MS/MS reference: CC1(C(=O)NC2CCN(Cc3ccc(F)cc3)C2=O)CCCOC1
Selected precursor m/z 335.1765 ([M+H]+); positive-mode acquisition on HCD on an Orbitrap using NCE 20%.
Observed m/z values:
# big peaks (> 30 %)
99.080 [C6H11O+],335.176 [C18H24FN2O3+],317.166 [C18H22FN2O2+],267.131
# mid-size peaks (5–30 %)
192.082 [C11H11FNO+],109.045 [C7H6F+],57.033 [C3H5O+],178.134,209.108 [C14H13N2+],196.108,287.155 [C17H20FN2O+]
# small peaks (≤ 5 %)
131.086
